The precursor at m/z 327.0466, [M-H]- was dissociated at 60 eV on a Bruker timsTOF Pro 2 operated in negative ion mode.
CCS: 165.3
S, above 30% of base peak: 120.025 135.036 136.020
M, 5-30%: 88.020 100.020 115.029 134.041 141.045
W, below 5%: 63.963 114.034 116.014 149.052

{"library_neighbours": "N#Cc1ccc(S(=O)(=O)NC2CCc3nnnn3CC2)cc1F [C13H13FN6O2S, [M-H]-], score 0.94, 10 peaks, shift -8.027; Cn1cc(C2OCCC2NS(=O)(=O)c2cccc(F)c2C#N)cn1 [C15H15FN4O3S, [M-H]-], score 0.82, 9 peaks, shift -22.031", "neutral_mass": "328.0529", "candidate_formulas": "C13H11ClF2N4O2 (+0.1 ppm), C13H13FN2O5S (+2.9 ppm), C8H14ClFN6O3S (+5.5 ppm); 101 CHNOPSFCl formulas within 10 ppm", "formula": "C13H13FN2O5S", "fragments": "120.025 C7H3FN-, 100.020 C7H2N-", "groups": "carboxylic acid; nitrile; sulfonamide; benzene ring; morpholine; aryl fluoride", "smiles": "N#Cc1ccc(S(=O)(=O)N2CCOCC2CC(=O)O)cc1F"}
